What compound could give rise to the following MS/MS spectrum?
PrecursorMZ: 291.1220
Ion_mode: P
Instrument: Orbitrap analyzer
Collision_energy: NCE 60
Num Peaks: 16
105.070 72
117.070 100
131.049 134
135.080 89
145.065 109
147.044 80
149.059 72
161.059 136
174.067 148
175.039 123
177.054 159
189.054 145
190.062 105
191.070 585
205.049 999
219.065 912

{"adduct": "[M+H]+", "neutral_mass": "290.1154", "precursor_ion": "C16H19O5+", "fragments": "219.065 C12H11O4+, 205.049 C11H9O4+, 191.070 C11H11O3+", "formula": "C16H18O5", "rdbe": "8", "class": "Phenylpropanoids and polyketides > Coumarins and derivatives", "np_class": "Shikimates and Phenylpropanoids; Coumarins; Simple coumarins", "groups": "alcohol, methoxy, benzene ring", "name": "(-)-Toddanol", "smiles": "C=C(C)C(O)Cc1c(OC)cc2oc(=O)ccc2c1OC"}
